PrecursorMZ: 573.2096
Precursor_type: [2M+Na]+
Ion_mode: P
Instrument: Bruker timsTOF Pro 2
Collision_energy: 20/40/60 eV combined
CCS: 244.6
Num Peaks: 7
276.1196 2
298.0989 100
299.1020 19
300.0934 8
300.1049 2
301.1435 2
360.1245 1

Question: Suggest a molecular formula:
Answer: C14H17N3OS
Question: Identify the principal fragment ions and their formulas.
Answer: 298.0989 C14H17N3NaOS+
